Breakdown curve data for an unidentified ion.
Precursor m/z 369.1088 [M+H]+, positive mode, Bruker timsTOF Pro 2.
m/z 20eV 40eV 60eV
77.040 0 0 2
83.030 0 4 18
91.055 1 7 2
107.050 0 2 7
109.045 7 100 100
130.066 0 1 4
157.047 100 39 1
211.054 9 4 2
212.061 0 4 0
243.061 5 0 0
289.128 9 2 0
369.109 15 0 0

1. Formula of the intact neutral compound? C17H18F2N2O3S
2. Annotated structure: NS(=O)(=O)c1ccc2c(c1)N(Cc1ccccc1OC(F)F)CCC2
